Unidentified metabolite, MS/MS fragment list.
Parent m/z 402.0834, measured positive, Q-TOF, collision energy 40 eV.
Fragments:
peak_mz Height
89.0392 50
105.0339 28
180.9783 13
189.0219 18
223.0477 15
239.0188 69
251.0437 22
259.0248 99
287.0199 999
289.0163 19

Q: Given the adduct [M+H]+, what is the neutral mass? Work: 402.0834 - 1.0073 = 401.0761 Da.
Of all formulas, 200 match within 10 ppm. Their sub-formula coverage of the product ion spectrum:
C18H19ClF2NO3P +0.5 ppm, 100%
C16H16FNO10 +0.7 ppm, 99%
C11H21FN5O4PS2 +1.2 ppm, 100%
C17H15ClF3N3O3 +1.8 ppm, 99%
Tie-break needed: C17H15ClF3N3O3 = C18H19ClF2NO3P on fragment coverage. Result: C17H15ClF3N3O3 (+1.8 ppm, RDBE 10).
Given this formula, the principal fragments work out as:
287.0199 C12H7ClF3N2O+, loss of C5H9NO2
259.0248 C11H7ClF3N2+, loss of C6H9NO3
Our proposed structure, O=C(NCC1(C(=O)O)CC1)c1ccc(Cn2cc(Cl)c(C(F)(F)F)n2)cc1, matches the formula C17H15ClF3N3O3.
